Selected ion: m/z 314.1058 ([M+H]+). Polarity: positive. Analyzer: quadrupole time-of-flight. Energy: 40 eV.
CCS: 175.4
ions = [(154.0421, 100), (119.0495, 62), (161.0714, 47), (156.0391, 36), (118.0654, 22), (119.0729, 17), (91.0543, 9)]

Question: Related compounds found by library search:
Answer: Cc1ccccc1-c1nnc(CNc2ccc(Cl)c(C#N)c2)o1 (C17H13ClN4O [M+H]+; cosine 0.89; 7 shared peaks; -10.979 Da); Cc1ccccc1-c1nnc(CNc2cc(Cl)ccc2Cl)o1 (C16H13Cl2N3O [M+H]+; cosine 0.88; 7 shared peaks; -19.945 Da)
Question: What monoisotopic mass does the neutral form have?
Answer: 313.0982
Question: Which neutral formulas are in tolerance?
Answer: C17H16ClN3O (+1.1 ppm), C9H17ClF5N3O (+1.6 ppm), C9H14F3N5O4 (-4.0 ppm), C14H16FNO6 (+7.5 ppm); 46 CHNOPSFCl formulas within 10 ppm
Question: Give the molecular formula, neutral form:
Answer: C17H16ClN3O
Question: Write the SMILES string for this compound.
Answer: Cc1cccc(-c2nnc(C(C)Nc3ccc(Cl)cc3)o2)c1
